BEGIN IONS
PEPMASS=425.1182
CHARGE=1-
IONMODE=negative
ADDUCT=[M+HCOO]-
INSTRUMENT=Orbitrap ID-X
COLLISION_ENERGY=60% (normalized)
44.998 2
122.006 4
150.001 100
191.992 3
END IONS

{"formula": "C21H20N2O3S", "smiles": "COc1ccc(OCC(=O)Nc2ccc(SCc3cccnc3)cc2)cc1"}
